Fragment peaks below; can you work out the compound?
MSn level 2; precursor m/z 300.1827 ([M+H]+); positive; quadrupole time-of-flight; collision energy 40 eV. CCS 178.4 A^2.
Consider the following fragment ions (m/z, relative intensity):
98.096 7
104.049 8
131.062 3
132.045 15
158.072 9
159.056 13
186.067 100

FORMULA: C16H21N5O
RDBE: 9
GROUPS: amide; tertiary amine; benzene ring; piperidine
SMILES: Cc1cc(-n2cncn2)ccc1C(=O)NC1CCN(C)CC1
